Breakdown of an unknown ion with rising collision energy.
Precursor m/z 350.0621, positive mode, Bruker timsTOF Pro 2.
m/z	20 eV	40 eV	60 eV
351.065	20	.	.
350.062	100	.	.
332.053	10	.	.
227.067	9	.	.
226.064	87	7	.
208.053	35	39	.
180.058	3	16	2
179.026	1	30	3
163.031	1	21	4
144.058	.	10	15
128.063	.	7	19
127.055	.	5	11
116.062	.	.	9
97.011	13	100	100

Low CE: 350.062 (C17H17ClNO3S+) most intense. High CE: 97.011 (C5H5S+) most intense.
- Selected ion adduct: [M+H]+
- Which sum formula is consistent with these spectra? C17H16ClNO3S
- Structure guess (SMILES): O=C(O)C1CN(C(=O)Cc2ccsc2)CC1c1ccc(Cl)cc1
